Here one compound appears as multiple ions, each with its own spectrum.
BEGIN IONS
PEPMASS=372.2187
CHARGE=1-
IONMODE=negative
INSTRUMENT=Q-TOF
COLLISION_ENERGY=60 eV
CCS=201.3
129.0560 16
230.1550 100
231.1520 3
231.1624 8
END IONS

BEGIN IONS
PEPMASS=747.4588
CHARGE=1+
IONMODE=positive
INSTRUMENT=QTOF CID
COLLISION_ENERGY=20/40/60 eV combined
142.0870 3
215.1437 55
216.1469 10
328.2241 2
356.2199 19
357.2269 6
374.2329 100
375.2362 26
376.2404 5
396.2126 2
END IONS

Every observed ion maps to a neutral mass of 373.2260 from 372.2187 as [M-H]-, 373.2258 from 747.4588 as [2M+H]+.
Give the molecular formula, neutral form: C22H31NO4. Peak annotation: from the [2M+H]+ precursor, 374.2329 C22H32NO4+, 356.2199 C22H30NO3+, 215.1437 C15H19O+, 142.0870 C7H12NO2+. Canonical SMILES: CC1(C)CCC(C)(C)c2ccc(C(=O)NCC3(C(=O)O)CCOCC3)cc21.
